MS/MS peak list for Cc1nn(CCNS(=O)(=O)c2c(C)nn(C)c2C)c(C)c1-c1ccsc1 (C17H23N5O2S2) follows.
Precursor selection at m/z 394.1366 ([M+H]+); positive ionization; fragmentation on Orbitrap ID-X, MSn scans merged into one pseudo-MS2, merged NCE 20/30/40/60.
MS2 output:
mz,intensity,formula
42.034,4,C2H4N+
56.049,13,
65.038,16,
70.065,4,
79.054,3,
109.011,67,
111.091,44,C6H11N2+
123.026,3,
148.034,5,
150.037,6,
158.084,7,
173.038,11,C6H9N2O2S+
191.064,100,C10H11N2S+
220.090,44,C11H14N3S+
284.052,94,C11H14N3O2S2+
394.136,12,C17H24N5O2S2+
